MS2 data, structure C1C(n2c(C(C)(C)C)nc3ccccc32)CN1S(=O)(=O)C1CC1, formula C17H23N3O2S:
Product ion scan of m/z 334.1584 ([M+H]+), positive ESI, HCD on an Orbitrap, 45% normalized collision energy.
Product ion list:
Medium (5-30%): 42.0339 [C2H4N+] 53.0022 61.0106 [C2H5S+] 67.0542 89.0055 [C3H5OS+] 107.0161 [C3H7O2S+] 172.0870 [C10H10N3+] 175.1233 [C11H15N2+] 187.1232 [C12H15N2+] 201.1388 [C13H17N2+] 334.1586 [C17H24N3O2S+]
Large (above 30% of base peak): 41.0386 [C3H5+] 54.0338 [C3H4N+] 56.0494 [C3H6N+] 105.0004 [C3H5O2S+] 160.0427 [C6H10NO2S+]
